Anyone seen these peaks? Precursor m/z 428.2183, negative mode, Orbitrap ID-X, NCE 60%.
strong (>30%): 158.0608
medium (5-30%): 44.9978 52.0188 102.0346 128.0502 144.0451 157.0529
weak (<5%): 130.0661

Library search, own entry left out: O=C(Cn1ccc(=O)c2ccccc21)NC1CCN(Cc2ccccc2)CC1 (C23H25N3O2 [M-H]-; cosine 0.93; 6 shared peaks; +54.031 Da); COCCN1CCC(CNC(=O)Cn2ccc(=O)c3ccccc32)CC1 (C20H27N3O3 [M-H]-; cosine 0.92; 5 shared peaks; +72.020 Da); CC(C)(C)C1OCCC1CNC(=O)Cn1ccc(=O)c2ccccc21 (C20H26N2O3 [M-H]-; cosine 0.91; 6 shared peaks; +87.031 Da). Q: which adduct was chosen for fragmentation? [M+HCOO]-. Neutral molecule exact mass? 383.2209. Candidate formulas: C17H38ClN3S2 (+1.4 ppm), C22H29N3O3 (-2.1 ppm), C16H34ClN3O5 (+3.6 ppm), C15H29N9OS (-3.9 ppm); 23 CHNOPSFCl formulas within 5 ppm. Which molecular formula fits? C22H29N3O3. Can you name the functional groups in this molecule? amide, tertiary amine, benzene ring, pyridine, morpholine. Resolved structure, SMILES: O=C(Cn1ccc(=O)c2ccccc21)NCC1(N2CCOCC2)CCCCC1.
